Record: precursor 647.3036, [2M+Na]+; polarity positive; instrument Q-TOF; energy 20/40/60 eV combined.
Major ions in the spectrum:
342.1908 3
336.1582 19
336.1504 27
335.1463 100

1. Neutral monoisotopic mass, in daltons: 312.1586
2. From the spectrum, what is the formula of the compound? C17H20N4O2
